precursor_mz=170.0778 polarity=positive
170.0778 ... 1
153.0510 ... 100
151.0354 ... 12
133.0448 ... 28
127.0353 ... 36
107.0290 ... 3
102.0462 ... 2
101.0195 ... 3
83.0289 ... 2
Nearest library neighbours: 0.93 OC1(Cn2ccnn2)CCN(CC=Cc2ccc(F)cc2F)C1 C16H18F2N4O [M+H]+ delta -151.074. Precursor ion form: [M+H]+. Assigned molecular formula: C9H9F2N. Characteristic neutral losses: H3N (ammonia) to 153.0510. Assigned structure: Fc1cc(C2CC2N)ccc1F. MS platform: Orbitrap ID-X. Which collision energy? NCE 15/20/60 merged.
